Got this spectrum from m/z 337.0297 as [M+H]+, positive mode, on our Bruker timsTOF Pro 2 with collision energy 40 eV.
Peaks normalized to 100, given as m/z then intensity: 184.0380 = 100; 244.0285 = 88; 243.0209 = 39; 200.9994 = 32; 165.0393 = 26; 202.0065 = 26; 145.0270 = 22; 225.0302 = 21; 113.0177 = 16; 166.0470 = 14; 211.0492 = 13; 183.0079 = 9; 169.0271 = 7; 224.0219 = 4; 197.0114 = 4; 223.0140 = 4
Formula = C12H11F3N2O2S2
Smiles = CCS(=O)(=O)Nc1ncc(Cc2ccc(F)c(F)c2F)s1
